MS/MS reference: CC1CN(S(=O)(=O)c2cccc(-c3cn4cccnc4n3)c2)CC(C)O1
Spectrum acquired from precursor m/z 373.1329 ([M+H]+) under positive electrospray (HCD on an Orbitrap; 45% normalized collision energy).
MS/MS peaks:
**5-30%** 58.065 [C3H8N+] 227.069 260.049 [C12H10N3O2S+] 373.133 [C18H21N4O3S+]
**30-100%** 70.065 [C4H8N+] 194.071 [C12H8N3+] 195.079 276.044
